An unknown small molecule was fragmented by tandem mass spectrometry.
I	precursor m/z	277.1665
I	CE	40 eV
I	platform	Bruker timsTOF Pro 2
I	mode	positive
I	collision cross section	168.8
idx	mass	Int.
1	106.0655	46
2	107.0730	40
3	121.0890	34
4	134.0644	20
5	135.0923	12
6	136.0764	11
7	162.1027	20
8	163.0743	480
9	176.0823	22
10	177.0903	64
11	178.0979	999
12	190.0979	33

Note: [M+H]+ assumed; M = 277.1665 - 1.0073 = 276.1592 Da.
We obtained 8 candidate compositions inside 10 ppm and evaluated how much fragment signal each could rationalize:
C14H20N4O2 +2.2 ppm, 99%
C12H25N2O3P -3.8 ppm, 63%
C9H21ClN8 +5.3 ppm, 95%
We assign C14H20N4O2, which fits the MS/MS peaks best (+2.2 ppm; RDBE = 7).
Explaining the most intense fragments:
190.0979 C10H12N3O+, loss of C4H9NO
178.0979 C9H12N3O+, loss of C5H9NO
Observed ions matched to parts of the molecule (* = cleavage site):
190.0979 *COc1nn(C)c2nc(C)cc(C)c12
178.0979 *Oc1nn(C)c2nc(C)cc(C)c12
Everything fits Cc1cc(C)c2c(OCC(=O)NC(C)C)nn(C)c2n1, a C14H20N4O2 molecule.
